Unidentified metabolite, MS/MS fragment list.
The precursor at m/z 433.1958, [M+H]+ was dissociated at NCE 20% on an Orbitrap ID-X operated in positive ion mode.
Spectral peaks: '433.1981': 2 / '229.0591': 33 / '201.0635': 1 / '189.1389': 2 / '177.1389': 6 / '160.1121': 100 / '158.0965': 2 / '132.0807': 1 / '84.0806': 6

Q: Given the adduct [M+H]+, what is the neutral mass? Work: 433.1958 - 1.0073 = 432.1885 Da.
Accurate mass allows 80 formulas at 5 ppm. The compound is C21H23F3N6O (0.0 ppm, 12 rings plus double bonds).
Key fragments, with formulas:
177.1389 C11H17N2+, loss of C10H7F3N4O
160.1121 C11H14N+, loss of C10H10F3N5O
84.0806 C5H10N+, loss of C16H14F3N5O; tetrahydropyridinium (piperidine type)
Assign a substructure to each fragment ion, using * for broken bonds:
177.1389 *NC1CCCNC1c1ccccc1
160.1121 *C1CCCNC1c1ccccc1
84.0806 *C1CCCNC1*
So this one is Vofopitant, C21H23F3N6O, with SMILES COc1ccc(-n2nnnc2C(F)(F)F)cc1CNC1CCCNC1c1ccccc1.
